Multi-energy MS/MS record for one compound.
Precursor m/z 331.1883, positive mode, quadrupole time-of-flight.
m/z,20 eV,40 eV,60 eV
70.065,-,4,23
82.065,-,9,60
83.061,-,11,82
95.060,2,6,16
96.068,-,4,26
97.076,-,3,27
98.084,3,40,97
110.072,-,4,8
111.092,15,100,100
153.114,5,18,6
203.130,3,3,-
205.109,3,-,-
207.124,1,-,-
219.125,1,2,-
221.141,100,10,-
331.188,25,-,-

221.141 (C11H17N4O+) dominates at low energy and 111.092 (C6H11N2+) at high energy.
How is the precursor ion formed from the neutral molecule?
[M+H]+
Key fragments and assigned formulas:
221.141 C11H17N4O+; 153.114 C7H13N4+; 111.092 C6H11N2+; 98.084 C5H10N2+; 97.076 C5H9N2+; 96.068 C5H8N2+; 95.060 C5H7N2+; 83.061 C4H7N2+
Suggest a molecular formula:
C16H22N6O2
Give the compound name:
1,4-bis[(5-cyclopropyl-1,2,4-oxadiazol-3-yl)methyl]piperazine
Candidate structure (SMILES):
C1CC1c1nc(CN2CCN(Cc3noc(C4CC4)n3)CC2)no1
